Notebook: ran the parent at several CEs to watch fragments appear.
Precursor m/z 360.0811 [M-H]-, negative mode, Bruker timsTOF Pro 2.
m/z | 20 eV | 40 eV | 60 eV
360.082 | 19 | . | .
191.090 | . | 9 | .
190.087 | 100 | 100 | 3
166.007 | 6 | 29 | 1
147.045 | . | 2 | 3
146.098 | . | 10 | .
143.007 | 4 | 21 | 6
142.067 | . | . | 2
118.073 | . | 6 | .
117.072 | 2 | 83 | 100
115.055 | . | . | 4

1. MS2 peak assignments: 190.087 C11H12NO2-; 146.098 C10H12N-; 143.007 C7H5ClF-
2. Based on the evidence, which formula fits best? C19H17ClFNO3
3. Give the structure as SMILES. O=C(O)C1CN(C(=O)Cc2c(F)cccc2Cl)CC1c1ccccc1
